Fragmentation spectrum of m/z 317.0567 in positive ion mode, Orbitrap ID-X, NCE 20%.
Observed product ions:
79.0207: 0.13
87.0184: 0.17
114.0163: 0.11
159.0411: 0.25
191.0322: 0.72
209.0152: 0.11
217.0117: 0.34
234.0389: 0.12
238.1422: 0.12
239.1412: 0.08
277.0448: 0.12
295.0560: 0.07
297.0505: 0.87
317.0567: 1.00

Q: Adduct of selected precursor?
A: [M+H]+
Q: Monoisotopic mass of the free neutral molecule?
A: 316.0493
Q: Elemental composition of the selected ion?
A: C13H12F3N2O2S+
Q: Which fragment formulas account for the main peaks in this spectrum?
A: 297.0505 C13H11F2N2O2S+, 277.0448 C13H10FN2O2S+, 159.0411 C8H6F3+
Q: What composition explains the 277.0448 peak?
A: C13H10FN2O2S+
Q: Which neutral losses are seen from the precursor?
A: FH (hydrogen fluoride) to 297.0505
Q: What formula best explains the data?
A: C13H11F3N2O2S
Q: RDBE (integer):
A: 8
Q: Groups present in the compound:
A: thioether; benzene ring; pyrimidine; trifluoromethyl
Q: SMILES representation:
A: O=c1cc(CSCc2cccc(C(F)(F)F)c2)[nH]c(=O)[nH]1
Q: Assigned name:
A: 6-({[3-(trifluoromethyl)benzyl]sulfanyl}methyl)-2,4(1H,3H)-pyrimidinedione
